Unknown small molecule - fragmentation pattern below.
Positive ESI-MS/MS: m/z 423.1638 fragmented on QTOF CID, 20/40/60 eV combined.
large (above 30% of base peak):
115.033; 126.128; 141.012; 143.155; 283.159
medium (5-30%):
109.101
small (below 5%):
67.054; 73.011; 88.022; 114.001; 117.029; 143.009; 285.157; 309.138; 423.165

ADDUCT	[M+H]+
NEUTRAL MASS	422.1559
PRECURSOR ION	C18H27N6O2S2+
FORMULA	C18H26N6O2S2
SMILES	Cc1csc(NC(=O)NCC2CCCC(CNC(=O)Nc3nc(C)cs3)C2)n1
